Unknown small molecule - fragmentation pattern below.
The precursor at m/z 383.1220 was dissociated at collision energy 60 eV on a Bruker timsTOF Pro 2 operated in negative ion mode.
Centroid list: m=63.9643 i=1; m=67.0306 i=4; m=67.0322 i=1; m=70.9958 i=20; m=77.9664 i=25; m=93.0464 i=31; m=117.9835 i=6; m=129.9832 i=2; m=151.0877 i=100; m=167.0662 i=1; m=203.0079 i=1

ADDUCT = [M-H]-
FORMULA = C16H24N4O3S2
SMILES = CC(C)c1nc(CCNS(=O)(=O)c2cnn(C3CCOCC3)c2)cs1
